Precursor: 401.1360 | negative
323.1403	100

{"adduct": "[M+Cl]-", "formula": "C18H21F3N4O", "rdbe": "9", "smiles": "O=C(NCc1ccccc1-n1cccn1)C1CCCN(CC(F)(F)F)C1", "instrument": "Orbitrap ID-X", "collision_energy": "NCE 20"}
